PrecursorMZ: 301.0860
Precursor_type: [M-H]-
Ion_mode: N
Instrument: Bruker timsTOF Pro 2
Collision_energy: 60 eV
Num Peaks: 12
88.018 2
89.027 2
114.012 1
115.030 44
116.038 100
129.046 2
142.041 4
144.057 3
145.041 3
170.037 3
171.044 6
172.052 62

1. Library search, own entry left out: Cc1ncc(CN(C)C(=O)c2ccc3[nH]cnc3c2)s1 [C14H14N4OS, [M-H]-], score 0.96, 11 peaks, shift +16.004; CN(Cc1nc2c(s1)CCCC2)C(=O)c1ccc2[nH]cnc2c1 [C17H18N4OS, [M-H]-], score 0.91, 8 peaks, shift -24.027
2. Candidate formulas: C15H15ClN4O (-0.5 ppm), C13H11FN6O2 (+1.7 ppm), C12H21ClF2O2S (+4.6 ppm), C11H21F2O3PS (+5.2 ppm), C10H17F3N2O3S (+6.9 ppm); 55 CHNOPSFCl formulas within 10 ppm
3. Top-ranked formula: C15H15ClN4O
4. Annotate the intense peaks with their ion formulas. 172.052 C9H6N3O-, 170.037 C8H9ClNO-, 142.041 C8H4N3-, 116.038 C7H4N2-, 115.030 C7H3N2-
5. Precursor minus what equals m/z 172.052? C6H8ClN
6. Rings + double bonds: 10
7. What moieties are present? amide; benzene ring; imidazole; aryl chloride
8. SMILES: CN(Cc1cc(Cl)cn1C)C(=O)c1ccc2[nH]cnc2c1
